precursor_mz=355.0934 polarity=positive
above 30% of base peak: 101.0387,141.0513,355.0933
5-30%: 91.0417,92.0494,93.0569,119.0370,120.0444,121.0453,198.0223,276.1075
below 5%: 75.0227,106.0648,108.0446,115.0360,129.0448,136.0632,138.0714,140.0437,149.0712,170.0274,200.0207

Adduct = [M+H]+
Neutral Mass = 354.0850
Candidate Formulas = C11H20ClFN6S2 (-0.6 ppm), C16H16F2N2O3S (+3.3 ppm), C15H15F5O4 (-8.3 ppm), C16H13F3N2O4 (+9.6 ppm); 122 CHNOPSFCl formulas within 10 ppm
Formula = C16H16F2N2O3S
Fragments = 276.1075 C15H14F2N2O+; 141.0513 C8H7F2+; 121.0453 C8H6F+; 120.0444 C7H6NO+; 101.0387 C8H5+
Rdbe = 9
Smiles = CS(=O)(=O)Nc1cccc(C(=O)NCCc2c(F)cccc2F)c1
Instrument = Bruker timsTOF Pro 2
Collision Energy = 20/40/60 eV combined
Ccs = 179.1
